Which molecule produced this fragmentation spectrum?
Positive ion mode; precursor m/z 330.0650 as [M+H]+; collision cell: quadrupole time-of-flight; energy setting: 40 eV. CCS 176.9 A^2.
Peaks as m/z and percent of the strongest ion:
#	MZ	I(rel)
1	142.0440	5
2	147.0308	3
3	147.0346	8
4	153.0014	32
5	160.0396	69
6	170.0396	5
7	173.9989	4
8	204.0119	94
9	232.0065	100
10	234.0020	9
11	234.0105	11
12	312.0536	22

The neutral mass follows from [M+H]+ as 330.0650 - 1.0073 = 329.0577 Da.
Within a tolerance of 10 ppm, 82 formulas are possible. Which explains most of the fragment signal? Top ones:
C9H12ClN9OS +1.0 ppm, 97%
C14H11N5O3S -1.6 ppm, 100%
C11H9F2N5O5 +1.7 ppm, 97%
C11H12FN5O4S -5.1 ppm, 100%
Result: C14H11N5O3S (-1.6 ppm, RDBE 12). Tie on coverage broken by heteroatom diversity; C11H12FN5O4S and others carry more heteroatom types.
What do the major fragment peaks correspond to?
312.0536 C14H10N5O2S+, loss of water (H2O)
232.0065 C11H6NO3S+, loss of C3H6N4
204.0119 C10H6NO2S+, loss of C4H6N4O
173.9989 C9H4NOS+, loss of C5H8N4O2
Candidate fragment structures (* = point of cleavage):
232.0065 *C(=O)c1csc(-c2ccc3c(c2)OCO3)n1
204.0119 *c1csc(-c2ccc3c(c2)OCO3)n1
Conclusion: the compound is Cn1cnc(NC(=O)c2csc(-c3ccc4c(c3)OCO4)n2)n1, formula C14H11N5O3S.
